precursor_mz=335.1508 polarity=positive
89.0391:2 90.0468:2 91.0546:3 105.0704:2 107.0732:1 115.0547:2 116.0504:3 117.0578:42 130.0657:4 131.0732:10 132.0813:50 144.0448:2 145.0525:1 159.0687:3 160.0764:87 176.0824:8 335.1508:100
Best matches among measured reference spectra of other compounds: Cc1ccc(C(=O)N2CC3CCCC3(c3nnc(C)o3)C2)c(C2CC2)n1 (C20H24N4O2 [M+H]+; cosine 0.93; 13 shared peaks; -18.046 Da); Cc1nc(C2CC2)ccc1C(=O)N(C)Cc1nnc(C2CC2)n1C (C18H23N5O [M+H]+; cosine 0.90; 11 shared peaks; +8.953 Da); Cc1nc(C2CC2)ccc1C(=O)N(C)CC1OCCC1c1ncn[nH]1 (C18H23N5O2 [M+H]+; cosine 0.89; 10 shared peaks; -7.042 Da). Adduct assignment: [M+H]+. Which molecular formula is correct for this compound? C19H18N4O2. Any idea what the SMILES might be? Cc1ccc(C(=O)Oc2ccc(-c3ncn(C)n3)cc2)c(C2CC2)n1. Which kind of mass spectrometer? Bruker timsTOF Pro 2. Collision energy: 20/40/60 eV combined. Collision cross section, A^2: 189.9.
